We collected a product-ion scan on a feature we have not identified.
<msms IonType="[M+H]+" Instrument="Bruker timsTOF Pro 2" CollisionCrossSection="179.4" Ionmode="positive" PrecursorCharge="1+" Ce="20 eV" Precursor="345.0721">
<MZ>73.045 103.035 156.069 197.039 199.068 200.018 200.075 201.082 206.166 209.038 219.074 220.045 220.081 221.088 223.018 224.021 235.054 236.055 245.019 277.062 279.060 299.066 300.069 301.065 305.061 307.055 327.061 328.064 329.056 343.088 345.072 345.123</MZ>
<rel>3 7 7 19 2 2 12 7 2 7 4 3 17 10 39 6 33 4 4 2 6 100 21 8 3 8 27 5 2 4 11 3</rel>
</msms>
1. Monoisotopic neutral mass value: 344.0642
2. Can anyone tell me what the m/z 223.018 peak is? C9H7N2O3S+
3. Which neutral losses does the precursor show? H2O (water) to 327.061
4. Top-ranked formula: C14H14F2N2O4S
5. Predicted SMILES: c1(-c2noc(C(F)(F)C3(O)CCC3)n2)ccc(S(C)(=O)=O)cc1
6. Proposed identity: 1-{difluoro[3-(4-methanesulfonylphenyl)-1,2,4-oxadiazol-5-yl]methyl}cyclobutan-1-ol
